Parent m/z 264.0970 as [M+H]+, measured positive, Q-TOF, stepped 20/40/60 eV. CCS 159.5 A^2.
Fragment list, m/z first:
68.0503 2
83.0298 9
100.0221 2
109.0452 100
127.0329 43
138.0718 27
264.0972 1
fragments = 138.0718 C8H9FN+; 127.0329 C5H7N2S+; 109.0452 C7H6F+
diagnostic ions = 109.0452 = fluorobenzyl
formula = C13H14FN3S
rdbe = 8
smiles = Fc1ccccc1CNCc1nnc(C2CC2)s1
